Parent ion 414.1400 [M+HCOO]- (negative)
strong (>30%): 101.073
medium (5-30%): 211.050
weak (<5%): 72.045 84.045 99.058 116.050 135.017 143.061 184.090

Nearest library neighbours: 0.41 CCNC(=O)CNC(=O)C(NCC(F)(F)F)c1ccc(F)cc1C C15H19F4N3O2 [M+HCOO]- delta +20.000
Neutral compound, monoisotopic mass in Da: 369.1413
Which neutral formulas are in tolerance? C16H18F3N5O2 (+1.5 ppm), C11H16F5N9 (-8.4 ppm), C14H26F2N3O2PS (-9.1 ppm), C12H23N3O10 (+9.4 ppm); 78 CHNOPSFCl formulas within 10 ppm
Neutral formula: C16H18F3N5O2
So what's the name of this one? N-(2-{[({4-[3-(trifluoromethyl)-1H-pyrazol-1-yl]phenyl}methyl)carbamoyl]amino}ethyl)acetamide
What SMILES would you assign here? CC(=O)NCCNC(=O)NCc1ccc(-n2ccc(C(F)(F)F)n2)cc1
Instrument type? Bruker timsTOF Pro 2
Which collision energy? 60 eV
CCS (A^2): 197.6
